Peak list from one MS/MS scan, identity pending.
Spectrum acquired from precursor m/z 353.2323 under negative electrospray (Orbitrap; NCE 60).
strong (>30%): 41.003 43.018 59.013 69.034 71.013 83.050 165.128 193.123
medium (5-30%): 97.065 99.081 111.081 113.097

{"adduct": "[M-H]-", "precursor_ion": "C20H33O5-", "fragments": "193.123 C12H17O2-; 165.128 C11H17O-; 83.050 C5H7O-; 71.013 C3H3O2-; 69.034 C4H5O-; 59.013 C2H3O2-; 43.018 C2H3O-; 41.003 C2HO-", "formula": "C20H34O5", "rdbe": "4", "class": "Fatty Acyls / Eicosanoids", "smiles": "CCCCCC(O)C=CC1C(O)CC(O)C1CC=CCCCC(=O)O", "name": "(Z)-7-[(1R,3R,5S)-3,5-dihydroxy-2-[(E,3S)-3-hydroxyoct-1-enyl]cyclopentyl]hept-5-enoic acid", "reported_from": "Larix sibirica, Homo sapiens, Allium sativum, Allium cepa and 1 more"}
